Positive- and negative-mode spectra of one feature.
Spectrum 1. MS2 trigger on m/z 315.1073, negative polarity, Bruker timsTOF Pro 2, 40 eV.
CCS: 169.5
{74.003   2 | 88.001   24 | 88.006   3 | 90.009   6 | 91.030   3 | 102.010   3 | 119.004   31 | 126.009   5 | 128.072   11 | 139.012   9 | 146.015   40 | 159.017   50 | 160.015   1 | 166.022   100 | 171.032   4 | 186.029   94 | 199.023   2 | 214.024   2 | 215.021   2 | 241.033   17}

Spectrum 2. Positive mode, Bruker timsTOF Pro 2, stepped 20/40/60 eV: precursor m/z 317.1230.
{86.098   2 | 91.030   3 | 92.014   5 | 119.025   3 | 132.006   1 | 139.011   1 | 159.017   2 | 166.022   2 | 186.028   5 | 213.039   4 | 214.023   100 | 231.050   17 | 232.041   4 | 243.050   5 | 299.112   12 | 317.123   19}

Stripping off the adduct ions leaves 316.1146 from 315.1073 as [M-H]-, 316.1157 from 317.1230 as [M+H]+.
{"formula": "C13H15F3N4O2", "fragments": "from the [M-H]- precursor, 186.029 C7H3F3N3-, 166.022 C7H2F2N3-, 146.015 C7HFN3-, 128.072 C6H10NO2-", "smiles": "CC(C)C(CO)NC(=O)c1nc(C(F)(F)F)n2ccncc12"}
